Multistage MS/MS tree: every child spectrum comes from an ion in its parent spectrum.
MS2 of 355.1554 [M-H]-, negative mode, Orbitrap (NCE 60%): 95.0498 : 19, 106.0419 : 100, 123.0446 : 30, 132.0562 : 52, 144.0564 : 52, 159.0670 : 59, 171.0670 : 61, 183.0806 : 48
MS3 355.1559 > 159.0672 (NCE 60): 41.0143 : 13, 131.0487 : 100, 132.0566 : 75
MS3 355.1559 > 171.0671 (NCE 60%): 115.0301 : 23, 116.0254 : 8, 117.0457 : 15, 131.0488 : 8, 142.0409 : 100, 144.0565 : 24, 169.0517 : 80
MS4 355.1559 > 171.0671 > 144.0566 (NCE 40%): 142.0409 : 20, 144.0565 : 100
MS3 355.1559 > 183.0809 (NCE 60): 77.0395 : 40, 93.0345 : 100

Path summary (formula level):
C22H19N4O- -(C14H12O)-> C8H7N4-
C22H19N4O- -(C13H12O)-> C9H7N4- -(CHN)-> C8H6N3-
C22H19N4O- -(C9H8N4)-> C13H11O-
Identify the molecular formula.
C22H20N4O
Canonical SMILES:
Nc1ccc2ncnc(NCCc3ccc(Oc4ccccc4)cc3)c2c1
